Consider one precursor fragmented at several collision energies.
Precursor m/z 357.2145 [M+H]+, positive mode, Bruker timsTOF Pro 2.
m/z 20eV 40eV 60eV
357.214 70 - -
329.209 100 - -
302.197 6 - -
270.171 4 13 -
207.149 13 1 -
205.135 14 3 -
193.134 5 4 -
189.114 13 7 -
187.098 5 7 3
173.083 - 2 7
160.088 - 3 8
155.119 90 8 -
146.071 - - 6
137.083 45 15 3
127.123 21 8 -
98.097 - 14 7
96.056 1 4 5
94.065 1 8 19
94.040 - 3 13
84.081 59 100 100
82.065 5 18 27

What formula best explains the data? C17H24N8O
Connectivity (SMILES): CN1CCCC(N2CC3CN(c4nccn5nnnc45)CC3(C)C2)C1=O
